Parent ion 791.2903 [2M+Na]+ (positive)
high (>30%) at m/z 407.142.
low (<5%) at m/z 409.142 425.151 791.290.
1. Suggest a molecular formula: C21H24N2O3S
2. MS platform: Bruker timsTOF Pro 2
3. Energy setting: 20 eV
4. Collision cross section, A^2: 273.0
